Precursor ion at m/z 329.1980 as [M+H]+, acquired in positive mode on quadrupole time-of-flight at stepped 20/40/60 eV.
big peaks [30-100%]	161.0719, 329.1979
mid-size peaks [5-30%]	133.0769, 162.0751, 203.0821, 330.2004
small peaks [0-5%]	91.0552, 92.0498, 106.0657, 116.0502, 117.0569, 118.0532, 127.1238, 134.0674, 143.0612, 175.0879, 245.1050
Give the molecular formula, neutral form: C18H24N4O2. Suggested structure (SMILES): CCC(C)(CC)c1noc(CCc2c(C)[nH]c(=O)c(C#N)c2C)n1.
